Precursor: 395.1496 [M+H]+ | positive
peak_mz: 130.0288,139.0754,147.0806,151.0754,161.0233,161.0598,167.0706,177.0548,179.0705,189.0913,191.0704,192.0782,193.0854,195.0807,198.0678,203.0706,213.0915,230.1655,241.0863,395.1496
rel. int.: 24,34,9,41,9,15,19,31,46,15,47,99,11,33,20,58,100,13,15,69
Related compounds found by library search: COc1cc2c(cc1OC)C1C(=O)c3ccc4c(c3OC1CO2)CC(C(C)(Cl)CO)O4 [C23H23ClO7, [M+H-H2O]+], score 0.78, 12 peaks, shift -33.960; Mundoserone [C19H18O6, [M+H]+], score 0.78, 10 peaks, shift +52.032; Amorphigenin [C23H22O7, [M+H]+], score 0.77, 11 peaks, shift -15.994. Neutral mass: 394.1416. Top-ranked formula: C23H22O6. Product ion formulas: 213.0915 C14H13O2+; 203.0706 C12H11O3+; 195.0807 C14H11O+; 192.0782 C11H12O3+; 191.0704 C11H11O3+; 179.0705 C10H11O3+; 151.0754 C9H11O2+; 139.0754 C8H11O2+. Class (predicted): Isoflavonoids / Rotenoids. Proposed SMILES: COc1cc2c(cc1OC)C1C(=O)c3ccc4c(c3OC1CO2)C=CC(C)(C)O4. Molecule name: Deguelin. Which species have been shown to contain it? Tephrosia vogelii, Tephrosia strigosa, Tephrosia purpurea and others. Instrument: Orbitrap ID-X. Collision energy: NCE 20/45/60 merged.
